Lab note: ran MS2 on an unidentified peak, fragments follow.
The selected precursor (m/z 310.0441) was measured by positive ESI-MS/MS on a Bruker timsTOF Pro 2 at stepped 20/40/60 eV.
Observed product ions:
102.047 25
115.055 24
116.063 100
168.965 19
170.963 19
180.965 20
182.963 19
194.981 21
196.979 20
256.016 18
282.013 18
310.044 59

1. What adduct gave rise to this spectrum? [M+H]+
2. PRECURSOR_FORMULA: C14H17BrNO2+
3. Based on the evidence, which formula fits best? C14H16BrNO2
4. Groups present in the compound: amide; alcohol; benzene ring; aryl bromide
5. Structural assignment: C1C(O)CN1C(=O)C1(c2ccc(Br)cc2)CCC1
